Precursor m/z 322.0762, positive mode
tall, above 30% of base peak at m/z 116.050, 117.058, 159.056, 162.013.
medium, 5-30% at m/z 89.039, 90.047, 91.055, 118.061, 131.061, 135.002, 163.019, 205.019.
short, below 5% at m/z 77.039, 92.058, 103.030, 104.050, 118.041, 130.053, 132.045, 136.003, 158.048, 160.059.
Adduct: [M+H]+
Neutral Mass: 321.0684
Formula: C16H11N5OS
Fragments: 162.013 C7H4N3S+, 159.056 C9H7N2O+, 91.055 C7H7+, 90.047 C7H6+, 89.039 C7H5+
Smiles: Cc1ccccc1-c1nnc(Sc2ccc3nccnc3n2)o1
Name: 2-(2-methylphenyl)-5-{pyrido[2,3-b]pyrazin-6-ylsulfanyl}-1,3,4-oxadiazole
Instrument: Bruker timsTOF Pro 2
Collision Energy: 40 eV
Ccs: 171.2
